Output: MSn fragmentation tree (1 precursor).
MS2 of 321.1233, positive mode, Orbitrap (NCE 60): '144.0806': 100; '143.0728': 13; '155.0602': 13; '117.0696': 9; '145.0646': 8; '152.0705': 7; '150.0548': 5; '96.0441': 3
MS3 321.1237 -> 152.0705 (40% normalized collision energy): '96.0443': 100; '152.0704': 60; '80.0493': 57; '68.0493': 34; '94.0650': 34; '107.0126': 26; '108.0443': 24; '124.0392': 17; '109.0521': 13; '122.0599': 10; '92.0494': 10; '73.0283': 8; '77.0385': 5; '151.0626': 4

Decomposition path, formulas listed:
C19H17N2O3+ -(C11H7NO)-> C8H10NO2+
What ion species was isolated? [M+H]+. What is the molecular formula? C19H16N2O3. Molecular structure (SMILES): O=C(Nc1ccc2c(c1)OCCO2)Nc1cccc2ccccc12.
